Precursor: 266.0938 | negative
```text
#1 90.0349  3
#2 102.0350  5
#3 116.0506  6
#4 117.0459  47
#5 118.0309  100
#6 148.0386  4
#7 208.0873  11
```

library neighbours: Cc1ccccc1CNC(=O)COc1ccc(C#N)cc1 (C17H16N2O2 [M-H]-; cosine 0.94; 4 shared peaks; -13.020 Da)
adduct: [M-H]-
formula: C15H13N3O2
fragments: 148.0386 C8H6NO2-; 118.0309 C7H4NO-; 117.0459 C7H5N2-; 116.0506 C8H6N-; 102.0350 C7H4N-; 90.0349 C6H4N-
smiles: C(=O)(COc1ccccc1C#N)NCc1cccnc1
instrument: Bruker timsTOF Pro 2
collision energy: 20/40/60 eV combined
ccs: 161.6
